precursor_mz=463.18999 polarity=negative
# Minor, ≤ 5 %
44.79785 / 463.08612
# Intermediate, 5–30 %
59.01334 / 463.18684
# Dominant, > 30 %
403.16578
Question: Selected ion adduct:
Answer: [M-H]-
Question: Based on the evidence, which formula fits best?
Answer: C25H33ClO6
Question: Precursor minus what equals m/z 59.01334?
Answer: C23H29ClO4
Question: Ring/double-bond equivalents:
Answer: 9
Question: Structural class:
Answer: Organic oxygen compounds > Organooxygen compounds > Carbonyl compounds
Question: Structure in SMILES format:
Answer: CC(=O)OC(CC1(C)C(C)CCC(=O)C1C)C(C)=CCc1c(O)c(Cl)c(C)c(C=O)c1O
Question: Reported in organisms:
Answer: Neonectria coccinea, Nectria selenosporii
Question: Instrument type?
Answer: Orbitrap ID-X
Question: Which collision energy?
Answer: NCE 20%
